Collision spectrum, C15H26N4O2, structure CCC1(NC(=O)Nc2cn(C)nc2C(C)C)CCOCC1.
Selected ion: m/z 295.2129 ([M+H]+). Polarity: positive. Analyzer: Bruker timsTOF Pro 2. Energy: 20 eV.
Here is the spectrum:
strong (>30%): 166.0986 183.1246 295.2137
medium (5-30%): 141.0779
weak (<5%): 113.0966 124.0516
